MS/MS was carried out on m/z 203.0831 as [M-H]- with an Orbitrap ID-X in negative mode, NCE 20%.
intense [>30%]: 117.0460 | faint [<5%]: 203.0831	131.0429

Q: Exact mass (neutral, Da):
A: 204.0899
Q: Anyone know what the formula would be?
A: C11H12N2O2
Q: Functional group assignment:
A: carboxylic acid; benzene ring; imidazole
Q: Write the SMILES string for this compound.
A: CC(Cn1cnc2ccccc21)C(=O)O
